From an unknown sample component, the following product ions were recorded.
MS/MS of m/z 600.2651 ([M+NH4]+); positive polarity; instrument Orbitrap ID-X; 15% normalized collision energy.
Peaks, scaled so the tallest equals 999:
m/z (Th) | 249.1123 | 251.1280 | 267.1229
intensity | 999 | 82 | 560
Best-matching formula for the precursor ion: C28H42NO13+
To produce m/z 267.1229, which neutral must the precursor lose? C14H23NO8
Molecular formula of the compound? C28H38O13
Ring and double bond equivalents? 10
Based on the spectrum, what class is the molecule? Lignans, neolignans and related compounds > Lignan glycosides
Can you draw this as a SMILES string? COc1cc(C2c3c(cc(OC)c(O)c3OC)CC(CO)C2COC2OC(CO)C(O)C(O)C2O)cc(OC)c1O
Structure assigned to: (-)-Lyoniresinol 9'-O-glucoside
